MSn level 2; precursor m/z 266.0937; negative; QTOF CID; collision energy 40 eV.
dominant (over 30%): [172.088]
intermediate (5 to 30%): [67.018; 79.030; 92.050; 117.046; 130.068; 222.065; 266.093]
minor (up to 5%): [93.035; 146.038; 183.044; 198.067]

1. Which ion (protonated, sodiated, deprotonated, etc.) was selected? [M-H]-
2. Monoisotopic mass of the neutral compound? 267.1008
3. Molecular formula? C15H13N3O2
4. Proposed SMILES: Cc1cnn(-c2ccccc2)c1NC(=O)c1ccoc1
